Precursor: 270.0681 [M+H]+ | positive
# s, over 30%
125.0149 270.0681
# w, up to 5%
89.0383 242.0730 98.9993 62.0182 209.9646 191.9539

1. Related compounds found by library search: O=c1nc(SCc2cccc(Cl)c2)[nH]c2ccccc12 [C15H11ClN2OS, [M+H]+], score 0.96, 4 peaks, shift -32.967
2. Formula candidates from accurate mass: C16H12ClNO (+0.3 ppm), C6H10ClF2N7O (+1.8 ppm), C14H8FN3O2 (+2.9 ppm), C12H13FNO3P (-3.3 ppm); 13 CHNOPSFCl formulas within 5 ppm
3. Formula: C16H12ClNO
4. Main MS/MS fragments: 125.0149 C7H6Cl+; 89.0383 C7H5+
5. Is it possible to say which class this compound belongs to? Organoheterocyclic compounds > Indoles and derivatives > N-alkylindoles
6. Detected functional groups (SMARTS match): aldehyde, benzene ring, indole, aryl chloride
7. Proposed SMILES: O=Cc1cn(Cc2ccc(Cl)cc2)c2ccccc12
8. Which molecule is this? Oncrasin-1
9. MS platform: Orbitrap ID-X
10. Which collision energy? merged NCE 20/30/60
